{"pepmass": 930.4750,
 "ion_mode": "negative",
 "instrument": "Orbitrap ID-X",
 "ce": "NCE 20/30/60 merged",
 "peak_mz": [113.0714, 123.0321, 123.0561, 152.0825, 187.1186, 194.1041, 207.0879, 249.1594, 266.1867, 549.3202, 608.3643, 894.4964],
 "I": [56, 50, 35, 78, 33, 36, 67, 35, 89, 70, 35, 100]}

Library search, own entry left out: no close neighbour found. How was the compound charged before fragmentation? [M+Cl]-. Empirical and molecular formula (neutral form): C47H65N11O7. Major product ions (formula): 894.4964 C47H64N11O7-. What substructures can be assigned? amide; lactam; guanidine; benzene ring; indole; pyrrolidine. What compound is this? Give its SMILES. CC(=O)NC(Cc1ccccc1)C(=O)NC1CCCNC(=O)C(CCCN=C(N)N)NC(=O)C(Cc2c[nH]c3ccccc23)NC(=O)C(CC2CCCCC2)NC(=O)C2CCCN2C1=O. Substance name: PMX-53.
